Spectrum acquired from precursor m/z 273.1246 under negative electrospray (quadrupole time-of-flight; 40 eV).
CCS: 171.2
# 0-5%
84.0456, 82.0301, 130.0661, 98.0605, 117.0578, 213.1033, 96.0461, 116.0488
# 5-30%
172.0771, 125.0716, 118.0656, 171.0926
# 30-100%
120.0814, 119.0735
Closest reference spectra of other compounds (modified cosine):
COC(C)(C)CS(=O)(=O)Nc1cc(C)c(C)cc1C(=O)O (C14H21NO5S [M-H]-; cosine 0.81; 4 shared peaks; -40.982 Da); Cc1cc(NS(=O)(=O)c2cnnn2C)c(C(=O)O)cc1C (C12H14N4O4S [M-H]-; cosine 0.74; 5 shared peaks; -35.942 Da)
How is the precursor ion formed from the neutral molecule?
[M-H]-
Formulas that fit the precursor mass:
C15H18N2O3 (+0.5 ppm), C12H22ClF3O (+2.7 ppm), C10H21F3N2OS (-2.9 ppm), C8H15FN8O2 (+6.1 ppm), C15H21ClF2 (+6.9 ppm); 19 CHNOPSFCl formulas within 10 ppm
What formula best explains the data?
C15H18N2O3
Precursor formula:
C15H17N2O3-
Which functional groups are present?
carboxylic acid; aniline nitrogen; benzene ring
Translate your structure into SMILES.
Cc1ccc(NCc2c(C)noc2C)c(C)c1C(=O)O
